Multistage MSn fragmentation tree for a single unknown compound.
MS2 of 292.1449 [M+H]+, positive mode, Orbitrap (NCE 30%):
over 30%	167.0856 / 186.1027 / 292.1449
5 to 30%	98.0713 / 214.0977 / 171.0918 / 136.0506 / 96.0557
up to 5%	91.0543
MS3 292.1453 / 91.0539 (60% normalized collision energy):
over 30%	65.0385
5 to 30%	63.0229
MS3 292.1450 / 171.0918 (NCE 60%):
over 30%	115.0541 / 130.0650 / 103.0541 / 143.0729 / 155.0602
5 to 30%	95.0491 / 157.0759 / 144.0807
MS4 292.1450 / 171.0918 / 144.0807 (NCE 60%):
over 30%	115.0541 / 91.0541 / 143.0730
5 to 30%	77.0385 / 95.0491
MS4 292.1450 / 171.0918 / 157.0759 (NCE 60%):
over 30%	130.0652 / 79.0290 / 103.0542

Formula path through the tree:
C18H18N3O+, minus C11H11N3O gives C7H7+
formula: C18H17N3O
smiles: Cn1cc(NC(=O)C(c2ccccc2)c2ccccc2)cn1
